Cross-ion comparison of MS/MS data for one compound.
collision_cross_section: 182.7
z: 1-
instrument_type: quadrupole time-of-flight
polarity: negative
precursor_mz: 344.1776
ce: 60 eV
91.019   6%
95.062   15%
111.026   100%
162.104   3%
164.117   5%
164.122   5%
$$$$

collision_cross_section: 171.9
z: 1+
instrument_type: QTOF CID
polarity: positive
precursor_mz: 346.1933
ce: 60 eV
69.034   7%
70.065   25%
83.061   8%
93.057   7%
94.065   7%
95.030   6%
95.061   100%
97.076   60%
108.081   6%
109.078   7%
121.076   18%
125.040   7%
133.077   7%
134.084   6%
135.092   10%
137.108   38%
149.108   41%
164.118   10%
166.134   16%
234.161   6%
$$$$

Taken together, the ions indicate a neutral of 345.1849 from 344.1776 as [M-H]-, 345.1860 from 346.1933 as [M+H]+.
FORMULA	C19H24FN3O2
FRAGMENTS	from the [M-H]- precursor, 111.026 C6H4FO-; 95.062 C5H7N2-; 91.019 C6H3O-
SMILES	Cc1cc(C2CCCN(C(=O)CCCOc3cccc(F)c3)C2)n[nH]1
